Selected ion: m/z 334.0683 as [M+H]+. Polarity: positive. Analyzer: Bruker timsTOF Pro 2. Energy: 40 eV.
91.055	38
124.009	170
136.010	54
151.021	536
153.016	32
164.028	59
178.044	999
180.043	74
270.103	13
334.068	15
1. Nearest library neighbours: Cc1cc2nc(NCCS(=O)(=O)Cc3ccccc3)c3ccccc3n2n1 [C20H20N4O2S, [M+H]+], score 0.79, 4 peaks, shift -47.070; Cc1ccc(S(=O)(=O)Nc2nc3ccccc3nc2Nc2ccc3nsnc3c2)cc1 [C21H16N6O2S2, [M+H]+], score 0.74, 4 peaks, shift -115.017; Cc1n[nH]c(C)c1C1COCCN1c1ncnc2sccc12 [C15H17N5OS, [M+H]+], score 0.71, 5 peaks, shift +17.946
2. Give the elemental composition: C15H15N3O2S2
3. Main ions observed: 178.044 C8H8N3S+, 164.028 C7H6N3S+, 151.021 C8H7OS+, 136.010 C6H4N2S+, 91.055 C7H7+
4. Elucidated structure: O=S(=O)(CCNc1ncnc2sccc12)Cc1ccccc1
